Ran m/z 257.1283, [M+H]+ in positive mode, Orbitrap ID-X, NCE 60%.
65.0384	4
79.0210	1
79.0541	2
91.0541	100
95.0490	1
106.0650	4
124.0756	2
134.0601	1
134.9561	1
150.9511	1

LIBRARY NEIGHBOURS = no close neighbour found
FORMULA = C15H16N2O2
DIAGNOSTIC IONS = 91.0541 = benzyl/tropylium
CLASS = Benzene and substituted derivatives / Phenylmethylamines
GROUPS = amide; aniline nitrogen; benzene ring
SMILES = Cc1ccc(C(=O)NO)cc1NCc1ccccc1
NAME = TH34
